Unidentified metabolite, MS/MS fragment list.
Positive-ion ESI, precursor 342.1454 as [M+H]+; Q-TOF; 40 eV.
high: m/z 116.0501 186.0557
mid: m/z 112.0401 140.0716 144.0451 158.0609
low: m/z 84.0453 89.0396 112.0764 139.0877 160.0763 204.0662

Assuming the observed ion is [M+H]+, M is 342.1454 - 1.0073 = 341.1381 Da.
Accurate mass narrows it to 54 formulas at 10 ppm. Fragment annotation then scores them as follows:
C11H19N9O2S -0.3 ppm, 100%
C18H19N3O4 +1.7 ppm, 100%
C12H20N7O3P +4.7 ppm, 100%
C11H16FN9O3 +6.2 ppm, 100%
Tied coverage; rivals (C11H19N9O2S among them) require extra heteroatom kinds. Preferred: C18H19N3O4, +1.7 ppm, RDBE 11.
Fragment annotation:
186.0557 C11H8NO2+, loss of C7H12N2O2
158.0609 C10H8NO+, loss of C8H12N2O3
144.0451 C9H6NO+, loss of C9H14N2O3
140.0716 C7H10NO2+, loss of C11H10N2O2
116.0501 C8H6N+, loss of C10H14N2O4
Identified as c1ccccc1-c1nc(C(=O)NCCCN2C(=O)CCC2=O)c(C)o1 (molecular formula C18H19N3O4).
